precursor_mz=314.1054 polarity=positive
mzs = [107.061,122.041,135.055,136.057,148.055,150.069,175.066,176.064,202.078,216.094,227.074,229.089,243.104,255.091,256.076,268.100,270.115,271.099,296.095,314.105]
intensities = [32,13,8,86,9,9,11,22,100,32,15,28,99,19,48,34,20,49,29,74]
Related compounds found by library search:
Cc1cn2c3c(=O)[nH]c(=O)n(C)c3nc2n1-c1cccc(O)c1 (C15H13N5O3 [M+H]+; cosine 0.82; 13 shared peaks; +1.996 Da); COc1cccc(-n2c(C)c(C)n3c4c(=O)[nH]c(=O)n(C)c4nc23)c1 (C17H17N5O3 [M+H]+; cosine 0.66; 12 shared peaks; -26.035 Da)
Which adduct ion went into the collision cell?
[M+H]+
Monoisotopic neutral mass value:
313.0975
Chemical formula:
C15H12FN5O2
Top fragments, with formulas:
296.095 C15H11FN5O+; 270.115 C14H13FN5+; 268.100 C14H11FN5+
Substructures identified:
benzene ring, imidazole, pyrimidine, aryl fluoride
Structure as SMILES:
Cc1cn2c3c(=O)[nH]c(=O)n(C)c3nc2n1-c1ccccc1F
Annotated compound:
8-(2-fluorophenyl)-1,7-dimethyl-1H,2H,3H,4H,8H-imidazo[1,2-g]purine-2,4-dione
MS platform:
Bruker timsTOF Pro 2
Collision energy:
40 eV
Collision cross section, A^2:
167.5
